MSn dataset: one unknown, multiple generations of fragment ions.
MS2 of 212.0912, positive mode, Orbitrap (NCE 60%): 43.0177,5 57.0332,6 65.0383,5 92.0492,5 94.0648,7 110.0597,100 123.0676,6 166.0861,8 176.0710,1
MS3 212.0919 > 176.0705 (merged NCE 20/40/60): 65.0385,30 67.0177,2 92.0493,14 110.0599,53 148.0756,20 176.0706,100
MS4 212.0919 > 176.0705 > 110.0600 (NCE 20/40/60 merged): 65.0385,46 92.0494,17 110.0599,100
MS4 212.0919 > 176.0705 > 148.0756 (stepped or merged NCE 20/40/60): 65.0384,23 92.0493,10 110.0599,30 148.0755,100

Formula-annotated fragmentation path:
C10H14NO4+ -(H4O2)-> C10H10NO2+ -(C4H2O)-> C6H8NO+
C10H14NO4+ -(H4O2)-> C10H10NO2+ -(CO)-> C9H10NO+
What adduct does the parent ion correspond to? [M+H]+. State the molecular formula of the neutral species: C10H13NO4. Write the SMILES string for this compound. Cc1cccc(=O)n1CC(C)(O)C(=O)O. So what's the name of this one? 2-hydroxy-2-methyl-3-(6-methyl-2-oxo-1,2-dihydropyridin-1-yl)propanoic acid.
